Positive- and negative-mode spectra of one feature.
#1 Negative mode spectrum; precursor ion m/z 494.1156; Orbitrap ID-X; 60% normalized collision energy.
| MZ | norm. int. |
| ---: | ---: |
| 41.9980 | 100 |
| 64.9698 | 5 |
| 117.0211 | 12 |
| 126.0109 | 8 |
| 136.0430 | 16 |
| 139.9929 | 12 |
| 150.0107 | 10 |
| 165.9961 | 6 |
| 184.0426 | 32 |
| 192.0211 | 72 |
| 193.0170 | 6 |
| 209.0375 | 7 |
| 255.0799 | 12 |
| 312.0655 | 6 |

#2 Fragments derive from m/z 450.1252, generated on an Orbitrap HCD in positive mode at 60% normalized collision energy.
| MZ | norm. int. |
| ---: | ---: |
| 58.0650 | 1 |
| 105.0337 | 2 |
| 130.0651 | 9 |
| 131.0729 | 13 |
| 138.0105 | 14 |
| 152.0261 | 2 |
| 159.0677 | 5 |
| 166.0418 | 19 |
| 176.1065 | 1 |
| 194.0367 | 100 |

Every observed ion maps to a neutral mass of 449.1174 from 494.1156 as [M+HCOO]-, 449.1179 from 450.1252 as [M+H]+.
{"formula": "C21H24ClN3O4S", "fragments": "from the [M+HCOO]- precursor, 193.0170 C9H6ClN2O-, 165.9961 C7H4NO2S-, 64.9698 HO2S-, 41.9980 CNO-", "smiles": "CCN(CC)S(=O)(=O)c1ccc(C(=O)NC2CC(=O)N(c3ccc(Cl)cc3)C2)cc1"}
